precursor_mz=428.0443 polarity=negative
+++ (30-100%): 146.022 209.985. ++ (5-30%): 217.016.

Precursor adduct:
[M+Cl]-
Formula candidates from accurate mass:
C11H18ClF2N3O8 (-0.4 ppm), C19H15F3NO3P (+1.9 ppm), C18H14F3N3O2S (-2.5 ppm), C14H18F2N3O4PS (+6.4 ppm), C11H19Cl2F2N5O4 (-8.4 ppm); 177 CHNOPSFCl formulas within 10 ppm
Elemental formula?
C18H14F3N3O2S
What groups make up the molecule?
nitrile, sulfonamide, benzene ring, pyridine, trifluoromethyl
Which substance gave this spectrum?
4-(1-{[2-(trifluoromethyl)pyridin-3-yl]sulfonyl}-1,2,3,6-tetrahydropyridin-4-yl)benzonitrile
SMILES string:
N#Cc1ccc(C2=CCN(S(=O)(=O)c3cccnc3C(F)(F)F)CC2)cc1
Instrument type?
Bruker timsTOF Pro 2
Collision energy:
20/40/60 eV combined
CCS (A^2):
190.3
